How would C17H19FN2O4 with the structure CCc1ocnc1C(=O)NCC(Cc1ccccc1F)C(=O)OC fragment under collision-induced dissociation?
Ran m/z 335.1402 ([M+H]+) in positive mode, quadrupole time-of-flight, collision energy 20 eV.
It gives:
- tall (30-100%): 153.0665, 163.0561, 303.1144
- medium (5-30%): 124.0399, 135.0611
- short (0-5%): 335.1417
CCS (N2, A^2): 173.4
